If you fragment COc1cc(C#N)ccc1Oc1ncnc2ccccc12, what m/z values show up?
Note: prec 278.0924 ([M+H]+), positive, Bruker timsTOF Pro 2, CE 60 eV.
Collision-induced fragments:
strong (>30%): 92.026 92.050 102.034 103.042 119.037 130.051
medium (5-30%): 65.039 76.031 77.039 89.026 91.041 117.021 129.045 179.061 209.047
